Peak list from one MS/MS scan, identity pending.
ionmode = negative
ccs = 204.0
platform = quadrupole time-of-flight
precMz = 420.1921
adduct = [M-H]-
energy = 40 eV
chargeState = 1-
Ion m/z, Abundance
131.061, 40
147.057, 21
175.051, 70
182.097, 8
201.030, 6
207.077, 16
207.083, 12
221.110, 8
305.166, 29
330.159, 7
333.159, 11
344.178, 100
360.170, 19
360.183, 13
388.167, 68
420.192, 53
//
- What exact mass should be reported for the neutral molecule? 421.2002
- Formula, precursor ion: C24H26N3O4-
- Assign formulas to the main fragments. 388.167 C23H22N3O3-, 344.178 C22H22N3O-, 305.166 C20H21N2O-, 175.051 C9H7N2O2-, 131.061 C8H7N2-
- Which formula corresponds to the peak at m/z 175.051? C9H7N2O2-
- Which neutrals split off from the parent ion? CH4O (methanol) to 388.167
- Neutral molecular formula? C24H27N3O4
- Rings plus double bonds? 13
- What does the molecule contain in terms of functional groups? ester; amide; methoxy; tertiary amine; benzene ring; piperidine
- Structure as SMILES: COC(=O)CNC(=O)c1cccc(NC(=O)C2C3CC2CN(Cc2ccccc2)C3)c1
